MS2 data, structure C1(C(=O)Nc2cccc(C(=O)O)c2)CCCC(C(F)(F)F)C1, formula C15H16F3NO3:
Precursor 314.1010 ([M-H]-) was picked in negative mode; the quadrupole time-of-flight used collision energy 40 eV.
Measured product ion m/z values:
      m/e Rel. Int.
===================
   68.994         4
   92.050        14
  194.079       100
  270.113         7
Ion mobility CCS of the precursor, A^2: 178.6
